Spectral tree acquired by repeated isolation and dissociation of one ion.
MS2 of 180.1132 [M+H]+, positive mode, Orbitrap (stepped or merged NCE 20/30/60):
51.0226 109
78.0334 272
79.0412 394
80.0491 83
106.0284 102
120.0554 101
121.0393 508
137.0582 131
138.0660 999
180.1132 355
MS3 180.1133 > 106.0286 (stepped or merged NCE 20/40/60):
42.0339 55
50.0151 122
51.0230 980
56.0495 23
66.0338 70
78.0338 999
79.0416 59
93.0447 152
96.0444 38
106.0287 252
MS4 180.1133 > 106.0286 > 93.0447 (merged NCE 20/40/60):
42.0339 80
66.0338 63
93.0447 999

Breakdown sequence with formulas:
C9H14N3O+ -(C3H10N2)-> C6H4NO+
FORMULA: C9H13N3O
NAME: iproniazid
SMILES: CC(C)NNC(=O)c1ccncc1
